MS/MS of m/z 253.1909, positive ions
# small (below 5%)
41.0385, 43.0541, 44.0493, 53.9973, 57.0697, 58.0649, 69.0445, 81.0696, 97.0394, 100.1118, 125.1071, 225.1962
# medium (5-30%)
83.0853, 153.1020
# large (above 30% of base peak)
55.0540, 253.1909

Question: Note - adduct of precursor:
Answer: [M+H]+
Question: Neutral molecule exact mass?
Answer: 252.1838
Question: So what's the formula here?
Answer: C14H24N2O2
Question: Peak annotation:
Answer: 225.1962 C13H25N2O+; 153.1020 C8H13N2O+; 83.0853 C6H11+; 55.0540 C4H7+
Question: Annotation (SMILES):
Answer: CC(C)CC1COC(C2=NC(CC(C)C)CO2)=N1
Question: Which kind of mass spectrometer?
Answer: Orbitrap ID-X, MSn scans merged into one pseudo-MS2
Question: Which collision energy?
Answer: merged NCE 20/40/45/60
